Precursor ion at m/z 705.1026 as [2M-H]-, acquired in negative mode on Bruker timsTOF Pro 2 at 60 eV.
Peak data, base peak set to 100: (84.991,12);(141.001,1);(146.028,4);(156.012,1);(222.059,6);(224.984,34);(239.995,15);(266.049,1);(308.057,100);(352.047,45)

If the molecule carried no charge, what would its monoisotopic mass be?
353.0545
Ion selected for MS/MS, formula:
C26H27F6N2O10S2-
For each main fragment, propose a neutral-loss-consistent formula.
308.057 C12H13F3NO3S-, 224.984 C7H4F3O3S-, 222.059 C11H12NO2S-, 146.028 C5H8NO2S-, 84.991 CF3O-
Which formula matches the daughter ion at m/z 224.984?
C7H4F3O3S-
Assigned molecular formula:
C13H14F3NO5S
Degrees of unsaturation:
6
Anyone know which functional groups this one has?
carboxylic acid; sulfonamide; benzene ring; piperidine; trifluoromethyl
What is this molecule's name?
1-[3-(trifluoromethoxy)benzenesulfonyl]piperidine-4-carboxylic acid
Any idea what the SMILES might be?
O=C(O)C1CCN(S(=O)(=O)c2cccc(OC(F)(F)F)c2)CC1
